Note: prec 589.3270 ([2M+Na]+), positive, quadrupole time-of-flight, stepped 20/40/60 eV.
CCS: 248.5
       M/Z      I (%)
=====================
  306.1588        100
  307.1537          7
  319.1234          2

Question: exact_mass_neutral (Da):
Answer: 283.1685
Question: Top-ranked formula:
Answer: C17H21N3O
